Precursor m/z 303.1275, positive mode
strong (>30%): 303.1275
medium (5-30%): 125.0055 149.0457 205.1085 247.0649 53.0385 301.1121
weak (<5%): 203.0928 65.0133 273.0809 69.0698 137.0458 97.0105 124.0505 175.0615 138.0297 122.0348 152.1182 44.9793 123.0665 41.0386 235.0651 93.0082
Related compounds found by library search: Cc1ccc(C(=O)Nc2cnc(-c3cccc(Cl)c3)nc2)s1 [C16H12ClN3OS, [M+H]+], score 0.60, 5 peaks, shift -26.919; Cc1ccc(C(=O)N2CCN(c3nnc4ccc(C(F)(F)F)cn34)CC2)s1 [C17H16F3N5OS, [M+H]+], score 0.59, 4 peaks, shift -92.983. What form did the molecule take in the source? [M+H]+. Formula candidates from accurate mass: C15H18N4OS (+0.3 ppm), C12H25ClFO3P (-3.9 ppm), C10H13F3N8 (-4.3 ppm); 19 CHNOPSFCl formulas within 5 ppm. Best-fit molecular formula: C15H18N4OS. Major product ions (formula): 205.1085 C10H13N4O+, 149.0457 C6H5N4O+, 125.0055 C6H5OS+. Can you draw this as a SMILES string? Cc1ccsc1C(=O)Nc1cnc(N2CCCCC2)nc1. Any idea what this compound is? 3-METHYL-N-[2-(PIPERIDIN-1-YL)PYRIMIDIN-5-YL]THIOPHENE-2-CARBOXAMIDE. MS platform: Orbitrap ID-X, MSn scans merged into one pseudo-MS2. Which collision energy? stepped or merged NCE 20/40/45/60.
